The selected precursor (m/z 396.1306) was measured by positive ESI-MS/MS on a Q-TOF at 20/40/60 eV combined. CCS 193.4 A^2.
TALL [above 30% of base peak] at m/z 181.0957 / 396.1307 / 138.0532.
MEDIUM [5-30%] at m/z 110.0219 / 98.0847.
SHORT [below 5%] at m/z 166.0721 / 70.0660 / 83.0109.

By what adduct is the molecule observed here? [M+H]+
Candidate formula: C16H21ClF3N3O3
Translate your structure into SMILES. C1CN(CC(=O)Nc2cc(OC)c(Cl)cc2OC)CCN1CC(F)(F)F
